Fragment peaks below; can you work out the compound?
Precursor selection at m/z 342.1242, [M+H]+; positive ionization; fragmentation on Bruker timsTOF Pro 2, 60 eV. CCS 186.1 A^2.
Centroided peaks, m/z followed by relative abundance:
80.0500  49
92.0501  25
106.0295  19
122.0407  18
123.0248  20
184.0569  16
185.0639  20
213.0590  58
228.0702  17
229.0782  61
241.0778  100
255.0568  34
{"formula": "C18H16FN3O3", "smiles": "c1cc(NC(=O)CNC(=O)CC)cc2oc(-c3ccc(F)cc3)nc12"}
